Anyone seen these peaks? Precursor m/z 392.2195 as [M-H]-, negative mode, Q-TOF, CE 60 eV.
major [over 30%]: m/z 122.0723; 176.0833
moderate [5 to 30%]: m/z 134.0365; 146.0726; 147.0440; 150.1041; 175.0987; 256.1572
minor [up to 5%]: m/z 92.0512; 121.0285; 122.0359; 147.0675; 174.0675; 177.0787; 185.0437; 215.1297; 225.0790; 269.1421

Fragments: 176.0833 C9H10N3O-; 146.0726 C8H8N3-; 122.0723 C6H8N3-
Formula: C21H27N7O
Smiles: n1(-c2nc(C)cc(C)n2)cc(C(=O)Nc2cc(C3CCCC3)[nH]n2)c(C(C)C)n1
